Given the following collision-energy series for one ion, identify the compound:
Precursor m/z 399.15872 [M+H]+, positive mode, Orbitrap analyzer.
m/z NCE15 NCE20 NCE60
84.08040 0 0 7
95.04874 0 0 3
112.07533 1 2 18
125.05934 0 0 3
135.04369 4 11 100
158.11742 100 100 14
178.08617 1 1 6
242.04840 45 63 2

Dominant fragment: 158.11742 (C8H16NO2+) at low energy, 135.04369 (C8H7O2+) at high energy.
1. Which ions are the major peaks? 242.04840 C10H12NO4S+, 158.11742 C8H16NO2+, 135.04369 C8H7O2+, 112.07533 C6H10NO+
2. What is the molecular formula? C18H26N2O6S
3. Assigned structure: c1cc(OC)ccc1C(=O)NCCS(=O)(=O)N1CCC(C(=O)OCC)CC1
